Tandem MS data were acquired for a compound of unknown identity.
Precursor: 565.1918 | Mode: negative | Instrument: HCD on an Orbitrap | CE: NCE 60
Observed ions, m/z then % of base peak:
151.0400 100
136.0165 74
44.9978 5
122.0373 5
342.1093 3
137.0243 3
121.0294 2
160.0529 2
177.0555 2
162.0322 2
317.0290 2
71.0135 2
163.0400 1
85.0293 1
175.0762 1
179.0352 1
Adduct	[M+HCOO]-
Formula	C26H32O11
Groups	phenol; alcohol; methoxy; glycoside; benzene ring
Smiles	COc1cc(C2OCC3C(c4ccc(OC5OC(CO)C(O)C(O)C5O)c(OC)c4)OCC23)ccc1O
Name	Symplocosin
Reported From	Cistanche tubulosa, Cistanche phelypaea and 14 more
